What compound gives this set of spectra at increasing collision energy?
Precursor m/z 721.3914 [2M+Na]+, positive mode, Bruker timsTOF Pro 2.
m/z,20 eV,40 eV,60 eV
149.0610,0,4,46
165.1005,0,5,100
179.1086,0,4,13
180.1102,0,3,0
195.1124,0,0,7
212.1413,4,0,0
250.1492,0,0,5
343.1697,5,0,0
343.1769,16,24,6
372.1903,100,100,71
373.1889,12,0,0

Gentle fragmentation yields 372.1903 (C18H27N3NaO4+) as the main ion, while stronger fragmentation makes 165.1005 (C7H14N2NaO+) the main ion.
FORMULA: C18H27N3O4
SMILES: CCCc1c(C(=O)N2CCCN(C(C)=O)CC2)[nH]c(C)c1C(=O)OC
